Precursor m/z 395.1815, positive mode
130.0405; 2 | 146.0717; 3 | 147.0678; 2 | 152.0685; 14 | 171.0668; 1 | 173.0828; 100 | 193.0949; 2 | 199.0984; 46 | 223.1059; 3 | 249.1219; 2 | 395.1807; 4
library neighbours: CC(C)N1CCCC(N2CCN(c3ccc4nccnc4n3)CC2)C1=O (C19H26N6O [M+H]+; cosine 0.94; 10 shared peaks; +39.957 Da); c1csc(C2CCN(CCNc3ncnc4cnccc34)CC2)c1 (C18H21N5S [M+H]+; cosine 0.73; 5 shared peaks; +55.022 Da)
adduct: [M+H]+
neutral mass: 394.1729
formula: C18H21F3N6O
fragments: 199.0984 C11H11N4+, 152.0685 C6H9F3N+
rdbe: 10
groups: lactam, tertiary amine, pyridine, piperazine, trifluoromethyl
smiles: O=C1C(N2CCN(c3ccc4nccnc4n3)CC2)CCCN1CC(F)(F)F
instrument: Bruker timsTOF Pro 2
collision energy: 40 eV
ccs: 186.0
